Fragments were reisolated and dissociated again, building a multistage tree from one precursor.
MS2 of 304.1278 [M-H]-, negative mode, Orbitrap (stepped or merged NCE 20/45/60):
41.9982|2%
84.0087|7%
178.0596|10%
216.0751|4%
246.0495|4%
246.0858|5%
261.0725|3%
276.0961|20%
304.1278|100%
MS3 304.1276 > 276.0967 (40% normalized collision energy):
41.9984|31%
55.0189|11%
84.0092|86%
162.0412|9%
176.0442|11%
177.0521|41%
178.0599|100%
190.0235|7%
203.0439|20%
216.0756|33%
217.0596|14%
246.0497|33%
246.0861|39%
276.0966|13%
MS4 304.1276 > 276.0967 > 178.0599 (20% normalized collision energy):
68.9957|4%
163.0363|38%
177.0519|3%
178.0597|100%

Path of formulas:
C13H17F3N3O2- -(C2H4)-> C11H13F3N3O2- -(C5H6O2)-> C6H7F3N3-
From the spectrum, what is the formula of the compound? C13H18F3N3O2
Give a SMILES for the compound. COCC1(C(=O)Nc2c(C)c(C(F)(F)F)nn2C)CCC1
